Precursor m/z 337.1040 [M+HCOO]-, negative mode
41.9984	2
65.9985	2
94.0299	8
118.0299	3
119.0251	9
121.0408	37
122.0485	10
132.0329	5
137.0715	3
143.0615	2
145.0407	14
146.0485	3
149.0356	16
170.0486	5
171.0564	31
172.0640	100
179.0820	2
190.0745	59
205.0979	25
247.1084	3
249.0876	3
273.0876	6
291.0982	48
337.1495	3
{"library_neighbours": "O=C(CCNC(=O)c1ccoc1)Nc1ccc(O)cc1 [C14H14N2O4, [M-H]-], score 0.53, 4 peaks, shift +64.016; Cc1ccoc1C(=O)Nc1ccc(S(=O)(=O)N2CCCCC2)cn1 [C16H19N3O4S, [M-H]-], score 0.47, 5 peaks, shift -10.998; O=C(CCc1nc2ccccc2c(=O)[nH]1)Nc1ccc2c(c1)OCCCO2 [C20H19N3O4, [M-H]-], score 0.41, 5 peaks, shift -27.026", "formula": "C14H16N2O5", "smiles": "COc1ccc(NC(C)=O)c(NC(=O)C2CC2C(=O)O)c1", "instrument": "Orbitrap ID-X, MSn scans merged into one pseudo-MS2", "collision_energy": "stepped or merged NCE 20/40/45/60"}
